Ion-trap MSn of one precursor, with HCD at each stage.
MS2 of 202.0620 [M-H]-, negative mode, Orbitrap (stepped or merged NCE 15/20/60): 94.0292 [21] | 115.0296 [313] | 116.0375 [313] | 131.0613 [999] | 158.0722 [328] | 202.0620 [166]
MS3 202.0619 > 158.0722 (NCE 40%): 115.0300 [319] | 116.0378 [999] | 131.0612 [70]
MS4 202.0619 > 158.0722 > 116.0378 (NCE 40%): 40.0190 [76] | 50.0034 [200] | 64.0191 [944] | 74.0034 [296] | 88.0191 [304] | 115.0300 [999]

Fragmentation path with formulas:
C10H8N3O2- -(CO2)-> C9H8N3- -(C2H4N)-> C7H4N2-
Question: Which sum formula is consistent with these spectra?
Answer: C10H9N3O2
Question: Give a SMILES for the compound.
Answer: c1ccnc(-c2cnn(C)c2)c1C(=O)O
